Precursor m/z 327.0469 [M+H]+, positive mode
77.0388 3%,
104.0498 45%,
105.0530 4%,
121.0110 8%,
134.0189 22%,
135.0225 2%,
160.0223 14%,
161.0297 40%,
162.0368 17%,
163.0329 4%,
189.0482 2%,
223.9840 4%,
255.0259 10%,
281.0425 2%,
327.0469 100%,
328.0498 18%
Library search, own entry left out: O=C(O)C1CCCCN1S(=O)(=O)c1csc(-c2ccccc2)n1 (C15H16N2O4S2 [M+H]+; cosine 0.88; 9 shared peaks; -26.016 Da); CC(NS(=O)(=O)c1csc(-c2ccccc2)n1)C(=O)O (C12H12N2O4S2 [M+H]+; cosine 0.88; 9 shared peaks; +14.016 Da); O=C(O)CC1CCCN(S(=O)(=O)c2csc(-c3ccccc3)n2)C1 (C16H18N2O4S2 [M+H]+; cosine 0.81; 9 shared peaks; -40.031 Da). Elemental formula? C13H14N2O4S2. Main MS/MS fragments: 255.0259 C10H11N2O2S2+, 161.0297 C9H7NS+, 160.0223 C9H6NS+. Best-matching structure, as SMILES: CC(C(=O)O)N(C)S(=O)(=O)c1csc(-c2ccccc2)n1. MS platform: Bruker timsTOF Pro 2. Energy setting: 20/40/60 eV combined. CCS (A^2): 169.9.
